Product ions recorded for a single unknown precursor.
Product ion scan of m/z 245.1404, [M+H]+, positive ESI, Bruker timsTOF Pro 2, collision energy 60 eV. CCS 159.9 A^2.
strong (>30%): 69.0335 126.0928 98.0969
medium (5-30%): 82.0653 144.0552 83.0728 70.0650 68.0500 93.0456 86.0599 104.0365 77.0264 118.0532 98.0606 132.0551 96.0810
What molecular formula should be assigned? C13H16N4O. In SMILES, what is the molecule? C(#N)c1ccc(NC(C)CN2CCCC2=O)cn1.
